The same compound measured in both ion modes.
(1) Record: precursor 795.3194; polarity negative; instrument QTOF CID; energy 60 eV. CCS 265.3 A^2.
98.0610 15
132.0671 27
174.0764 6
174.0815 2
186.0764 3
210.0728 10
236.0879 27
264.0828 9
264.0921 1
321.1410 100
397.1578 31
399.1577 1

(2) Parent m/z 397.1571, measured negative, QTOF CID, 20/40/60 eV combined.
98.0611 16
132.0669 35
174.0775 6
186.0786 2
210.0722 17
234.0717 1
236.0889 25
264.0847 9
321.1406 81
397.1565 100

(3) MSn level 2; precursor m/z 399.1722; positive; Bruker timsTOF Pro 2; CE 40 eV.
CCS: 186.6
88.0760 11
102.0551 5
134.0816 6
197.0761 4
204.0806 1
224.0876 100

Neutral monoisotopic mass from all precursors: 398.1633 from 795.3194 as [2M-H]-; 398.1644 from 397.1571 as [M-H]-; 398.1649 from 399.1722 as [M+H]+.
Q: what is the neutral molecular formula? C22H23FN2O4
Assign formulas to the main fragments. from the [2M-H]- precursor, 321.1410 C20H18FN2O-; 264.0828 C17H11FNO-; 236.0879 C16H11FN-; 132.0671 C5H10NO3-; 98.0610 C5H8NO-
Enter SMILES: COCC(C)(NC(=O)CCc1c(-c2ccc(F)cc2)[nH]c2ccccc12)C(=O)O
